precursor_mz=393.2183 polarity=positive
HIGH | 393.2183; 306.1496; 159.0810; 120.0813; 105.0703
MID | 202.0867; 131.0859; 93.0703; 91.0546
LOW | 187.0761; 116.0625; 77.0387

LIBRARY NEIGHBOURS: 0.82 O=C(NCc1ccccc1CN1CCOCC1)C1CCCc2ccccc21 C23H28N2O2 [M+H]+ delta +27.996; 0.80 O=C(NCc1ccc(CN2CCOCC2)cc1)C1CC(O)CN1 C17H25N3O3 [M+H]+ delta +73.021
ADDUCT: [M+H]+
CANDIDATE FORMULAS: C15H30FN6O3P (+2.3 ppm), C24H28N2O3 (+2.6 ppm), C15H31F3N2O6 (-6.1 ppm); 63 CHNOPSFCl formulas within 10 ppm
FORMULA: C24H28N2O3
NEUTRAL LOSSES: C4H9NO (morpholine) to 306.1496
SMILES: Cc1ccc2c(CC(=O)NCc3ccc(CN4CCOCC4)cc3)coc2c1C
INSTRUMENT: Bruker timsTOF Pro 2
COLLISION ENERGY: stepped 20/40/60 eV
CCS: 187.1
